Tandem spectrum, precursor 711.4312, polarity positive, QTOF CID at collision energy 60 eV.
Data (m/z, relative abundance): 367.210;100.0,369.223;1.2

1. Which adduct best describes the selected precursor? [2M+Na]+
2. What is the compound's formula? C19H28N4O2
3. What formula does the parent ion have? C38H56N8NaO4+
